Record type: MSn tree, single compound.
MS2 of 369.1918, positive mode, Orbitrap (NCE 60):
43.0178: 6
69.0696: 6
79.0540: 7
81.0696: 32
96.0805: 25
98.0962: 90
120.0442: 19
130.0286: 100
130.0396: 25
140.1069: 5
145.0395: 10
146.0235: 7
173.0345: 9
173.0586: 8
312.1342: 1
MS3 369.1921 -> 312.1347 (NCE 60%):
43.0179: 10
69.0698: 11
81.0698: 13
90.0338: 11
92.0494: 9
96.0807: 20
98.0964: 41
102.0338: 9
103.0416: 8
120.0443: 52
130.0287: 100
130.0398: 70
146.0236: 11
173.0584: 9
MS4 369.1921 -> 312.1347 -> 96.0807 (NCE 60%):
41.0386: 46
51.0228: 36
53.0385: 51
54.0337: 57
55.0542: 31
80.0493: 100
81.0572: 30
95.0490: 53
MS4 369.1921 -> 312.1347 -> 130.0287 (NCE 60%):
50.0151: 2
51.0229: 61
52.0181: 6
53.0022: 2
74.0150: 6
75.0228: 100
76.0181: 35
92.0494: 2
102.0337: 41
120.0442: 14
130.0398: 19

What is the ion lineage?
C20H25N4O3+ -(C3H7N)-> C17H18N3O3+ -(C11H8N2O3)-> C6H10N+
C20H25N4O3+ -(C3H7N)-> C17H18N3O3+ -(C9H14N2O2)-> C8H4NO+
ADDUCT	[M+H]+
FORMULA	C20H24N4O3
SMILES	CC(=O)NC(c1nc(-c2ccc(C(=O)NC3CC3)cc2)no1)C1CCCC1
